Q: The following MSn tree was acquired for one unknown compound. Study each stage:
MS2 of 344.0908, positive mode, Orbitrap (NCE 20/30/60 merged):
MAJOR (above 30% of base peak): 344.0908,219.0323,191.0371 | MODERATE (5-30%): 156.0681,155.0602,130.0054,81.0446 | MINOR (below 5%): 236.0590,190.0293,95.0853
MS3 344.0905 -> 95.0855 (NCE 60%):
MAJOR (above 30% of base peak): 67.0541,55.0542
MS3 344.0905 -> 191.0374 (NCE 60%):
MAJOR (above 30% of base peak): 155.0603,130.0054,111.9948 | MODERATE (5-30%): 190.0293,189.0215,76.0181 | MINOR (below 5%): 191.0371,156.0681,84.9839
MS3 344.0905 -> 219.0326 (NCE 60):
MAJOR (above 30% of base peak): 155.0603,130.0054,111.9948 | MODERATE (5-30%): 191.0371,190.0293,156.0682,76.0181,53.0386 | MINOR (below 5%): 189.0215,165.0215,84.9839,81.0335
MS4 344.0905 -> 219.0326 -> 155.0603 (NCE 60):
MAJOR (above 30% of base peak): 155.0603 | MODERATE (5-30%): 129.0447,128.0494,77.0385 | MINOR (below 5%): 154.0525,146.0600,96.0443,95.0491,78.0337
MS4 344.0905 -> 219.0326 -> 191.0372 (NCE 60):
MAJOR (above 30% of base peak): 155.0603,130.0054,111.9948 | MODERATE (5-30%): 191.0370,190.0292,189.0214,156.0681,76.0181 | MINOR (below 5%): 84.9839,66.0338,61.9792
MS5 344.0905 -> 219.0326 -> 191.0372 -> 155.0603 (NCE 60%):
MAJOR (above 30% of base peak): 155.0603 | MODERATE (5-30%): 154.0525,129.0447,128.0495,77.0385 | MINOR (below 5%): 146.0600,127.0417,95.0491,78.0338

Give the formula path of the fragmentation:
C16H15ClN5O2+ -(C6H7N3O2)-> C10H8ClN2+
C16H15ClN5O2+ -(C5H7N3O)-> C11H8ClN2O+ -(CHClO)-> C10H7N2+
C16H15ClN5O2+ -(C5H7N3O)-> C11H8ClN2O+ -(CO)-> C10H8ClN2+ -(ClH)-> C10H7N2+
1. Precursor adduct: [M+H]+
2. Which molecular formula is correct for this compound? C16H14ClN5O2
3. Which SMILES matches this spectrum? O=C(Cn1cccn1)N1CCc2nc3ccc(Cl)cn3c(=O)c2C1
